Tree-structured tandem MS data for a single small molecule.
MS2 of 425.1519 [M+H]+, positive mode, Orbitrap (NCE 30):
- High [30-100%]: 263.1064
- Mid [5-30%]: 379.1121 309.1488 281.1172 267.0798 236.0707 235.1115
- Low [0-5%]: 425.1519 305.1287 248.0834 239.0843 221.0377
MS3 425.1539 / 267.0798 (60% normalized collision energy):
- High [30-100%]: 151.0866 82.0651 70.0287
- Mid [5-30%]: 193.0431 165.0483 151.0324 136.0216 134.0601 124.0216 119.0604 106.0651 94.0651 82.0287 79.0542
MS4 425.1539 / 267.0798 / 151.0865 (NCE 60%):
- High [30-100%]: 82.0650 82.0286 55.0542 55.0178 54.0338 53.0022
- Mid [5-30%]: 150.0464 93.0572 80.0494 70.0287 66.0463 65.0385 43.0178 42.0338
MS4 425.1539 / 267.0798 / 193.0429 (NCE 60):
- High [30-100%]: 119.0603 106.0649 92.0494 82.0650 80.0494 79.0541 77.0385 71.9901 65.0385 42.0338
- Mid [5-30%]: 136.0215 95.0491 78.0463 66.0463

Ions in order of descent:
C23H25N2O4S+, minus C11H10O gives C12H15N2O3S+, minus C4H4O2S gives C8H11N2O+
C23H25N2O4S+, minus C11H10O gives C12H15N2O3S+, minus C3H6O2 gives C9H9N2OS+
1. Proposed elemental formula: C23H24N2O4S
2. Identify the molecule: ETHYL 5-(2-METHOXYNAPHTHALEN-1-YL)-3-OXO-7-PROPYL-2H,3H,5H-[1,3]THIAZOLO[3,2-A]PYRIMIDINE-6-CARBOXYLATE
3. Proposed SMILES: CCCC1=C(C(=O)OCC)C(c2c(OC)ccc3ccccc23)N2C(=O)CSC2=N1
